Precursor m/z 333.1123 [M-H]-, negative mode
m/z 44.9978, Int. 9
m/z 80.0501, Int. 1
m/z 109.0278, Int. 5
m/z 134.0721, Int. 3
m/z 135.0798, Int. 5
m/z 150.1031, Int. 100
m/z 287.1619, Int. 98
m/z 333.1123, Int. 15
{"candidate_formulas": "C16H19ClN4O2 (-0.2 ppm), C16H18F4O3 (+1.1 ppm), C15H27O2PS2 (+1.7 ppm), C13H19F5O4 (-2.3 ppm); 38 CHNOPSFCl formulas within 5 ppm", "formula": "C16H19ClN4O2", "smiles": "O=C(O)Cn1cc(CCN2CCCC2c2cccc(Cl)c2)nn1", "instrument": "Orbitrap ID-X", "collision_energy": "NCE 15/20/60 merged"}
